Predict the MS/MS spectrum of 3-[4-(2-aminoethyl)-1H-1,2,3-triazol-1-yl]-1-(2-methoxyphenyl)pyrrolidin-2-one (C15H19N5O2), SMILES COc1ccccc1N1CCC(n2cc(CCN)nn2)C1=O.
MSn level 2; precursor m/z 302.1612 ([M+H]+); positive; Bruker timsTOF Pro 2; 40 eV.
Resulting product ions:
m/z 68.0492 (I=103) = C4H6N+
m/z 111.0923 (I=356)
m/z 120.0447 (I=447) = C7H6NO+
m/z 121.0525 (I=775) = C5H5N4+
m/z 123.0921 (I=218)
m/z 130.0653 (I=222) = C9H8N+
m/z 131.0727 (I=113) = C9H9N+
m/z 136.0764 (I=999) = C8H10NO+
m/z 146.0596 (I=66) = C9H8NO+
m/z 147.0681 (I=204) = C7H7N4+
m/z 151.0869 (I=93)
m/z 162.0916 (I=208) = C10H12NO+
CCS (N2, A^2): 175.0
